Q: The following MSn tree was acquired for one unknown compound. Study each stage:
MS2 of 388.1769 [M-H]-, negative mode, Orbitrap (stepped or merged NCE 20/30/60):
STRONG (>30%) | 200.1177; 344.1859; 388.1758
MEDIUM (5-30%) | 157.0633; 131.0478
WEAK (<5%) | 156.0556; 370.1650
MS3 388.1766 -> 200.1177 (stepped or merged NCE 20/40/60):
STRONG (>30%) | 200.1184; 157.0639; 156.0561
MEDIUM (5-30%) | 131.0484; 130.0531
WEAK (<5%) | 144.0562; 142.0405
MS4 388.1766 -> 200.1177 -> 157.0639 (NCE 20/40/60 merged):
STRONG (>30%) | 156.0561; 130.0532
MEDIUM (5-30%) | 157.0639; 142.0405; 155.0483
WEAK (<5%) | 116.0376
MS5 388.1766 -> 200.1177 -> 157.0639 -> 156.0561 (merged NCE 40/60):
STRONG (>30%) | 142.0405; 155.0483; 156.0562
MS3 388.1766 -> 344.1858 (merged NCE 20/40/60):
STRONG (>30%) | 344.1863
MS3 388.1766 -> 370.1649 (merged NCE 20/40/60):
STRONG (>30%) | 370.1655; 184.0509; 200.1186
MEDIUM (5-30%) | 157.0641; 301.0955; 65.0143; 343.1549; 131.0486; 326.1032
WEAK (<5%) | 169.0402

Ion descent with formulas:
C22H22N5O2- -(CO2)-> C21H22N5-
C22H22N5O2- -(H2O)-> C22H20N5O-
1. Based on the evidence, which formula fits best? C22H23N5O2
2. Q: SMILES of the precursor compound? O=C(O)c1ccccc1Nc1ccnc(Nc2ccc(N3CCCCC3)cc2)n1
